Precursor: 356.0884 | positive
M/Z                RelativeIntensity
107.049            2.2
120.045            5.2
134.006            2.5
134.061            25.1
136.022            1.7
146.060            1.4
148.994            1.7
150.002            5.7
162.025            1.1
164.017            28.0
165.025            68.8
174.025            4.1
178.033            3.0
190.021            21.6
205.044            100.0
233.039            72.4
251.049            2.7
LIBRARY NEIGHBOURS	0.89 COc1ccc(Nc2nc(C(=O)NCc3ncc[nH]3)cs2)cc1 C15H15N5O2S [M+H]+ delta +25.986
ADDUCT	[M+H]+
CANDIDATE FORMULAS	C7H17ClF3N7O2S (+1.7 ppm), C15H15F2N3O3S (+2.5 ppm), C12H14ClN7O4 (+4.3 ppm), C9H15ClF5N5O2 (-6.5 ppm), C11H19Cl2F4N3O (-8.5 ppm); 112 CHNOPSFCl formulas within 10 ppm
FORMULA	C15H15F2N3O3S
FRAGMENTS	120.045 C7H6NO+
SMILES	COc1ccc(Nc2nc(C(=O)N3CC(OC(F)F)C3)cs2)cc1
INSTRUMENT	Bruker timsTOF Pro 2
COLLISION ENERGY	40 eV
CCS	183.1
